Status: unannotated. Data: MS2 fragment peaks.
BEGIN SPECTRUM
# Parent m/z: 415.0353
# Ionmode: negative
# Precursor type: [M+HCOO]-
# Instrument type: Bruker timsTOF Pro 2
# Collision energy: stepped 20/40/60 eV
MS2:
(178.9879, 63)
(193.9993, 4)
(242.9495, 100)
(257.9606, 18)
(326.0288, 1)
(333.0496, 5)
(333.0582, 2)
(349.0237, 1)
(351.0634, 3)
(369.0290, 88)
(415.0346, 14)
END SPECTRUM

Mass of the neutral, [M+HCOO]- basis: 415.0353 - 44.9982 = 370.0371 Da
Mass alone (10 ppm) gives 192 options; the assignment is C13H14ClF3N2O3S, error +1.4 ppm, RDBE 6.
Interpretation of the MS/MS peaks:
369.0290 C13H13ClF3N2O3S-, loss of formic acid from the adduct (CH2O2)
333.0496 C13H15ClFN2O3S-, loss of CF2O2
257.9606 C7H4ClF3NO2S-, loss of C7H11NO3
242.9495 C7H3ClF3O2S-, loss of C7H12N2O3
Portions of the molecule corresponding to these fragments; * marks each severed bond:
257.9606 *N(*)S(=O)(=O)c1ccc(Cl)c(C(F)(F)F)c1
242.9495 *S(=O)(=O)c1ccc(Cl)c(C(F)(F)F)c1
Assigned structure NC(=O)C1CCN(S(=O)(=O)c2ccc(Cl)c(C(F)(F)F)c2)CC1; molecular formula C13H14ClF3N2O3S.
